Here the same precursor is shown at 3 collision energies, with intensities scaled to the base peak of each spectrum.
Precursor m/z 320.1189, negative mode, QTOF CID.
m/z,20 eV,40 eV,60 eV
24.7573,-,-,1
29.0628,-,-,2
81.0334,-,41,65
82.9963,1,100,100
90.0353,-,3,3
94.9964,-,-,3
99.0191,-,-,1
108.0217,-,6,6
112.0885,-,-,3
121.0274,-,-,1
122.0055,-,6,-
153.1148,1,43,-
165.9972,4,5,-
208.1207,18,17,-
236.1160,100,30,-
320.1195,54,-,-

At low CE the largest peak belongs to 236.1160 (C10H14N5O2-); by high CE, 82.9963 (C4H3S-) is largest.
{"adduct": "[M-H]-", "fragments": "236.1160 C10H14N5O2-, 208.1207 C9H14N5O-, 153.1148 C7H13N4-, 82.9963 C4H3S-", "formula": "C14H19N5O2S", "smiles": "CN(C)CCn1ccc(NC(=O)CNC(=O)c2cccs2)n1"}
